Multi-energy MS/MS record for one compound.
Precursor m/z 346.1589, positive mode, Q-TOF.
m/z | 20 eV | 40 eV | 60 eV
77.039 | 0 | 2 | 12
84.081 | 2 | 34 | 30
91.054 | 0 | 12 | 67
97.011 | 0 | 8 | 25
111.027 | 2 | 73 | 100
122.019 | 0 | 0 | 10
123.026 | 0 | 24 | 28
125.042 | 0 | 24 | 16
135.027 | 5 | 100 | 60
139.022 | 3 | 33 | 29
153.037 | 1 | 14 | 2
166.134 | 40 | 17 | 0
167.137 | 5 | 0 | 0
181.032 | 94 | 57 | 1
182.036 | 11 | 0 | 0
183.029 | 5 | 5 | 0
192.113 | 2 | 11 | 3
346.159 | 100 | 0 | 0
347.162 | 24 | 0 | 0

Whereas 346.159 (C18H24N3O2S+) is the most intense fragment under gentle conditions, 111.027 (C6H7S+) prevails under harsh ones.
- What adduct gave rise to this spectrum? [M+H]+
- Major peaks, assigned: 192.113 C10H14N3O+; 181.032 C9H9O2S+; 166.134 C9H16N3+; 153.037 C8H9OS+; 139.022 C7H7OS+; 135.027 C8H7S+; 125.042 C7H9S+; 123.026 C7H7S+
- Candidate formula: C18H23N3O2S
- Candidate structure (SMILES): Cc1cnn(C2CCCN(C(=O)CC3OCCc4ccsc43)C2)c1
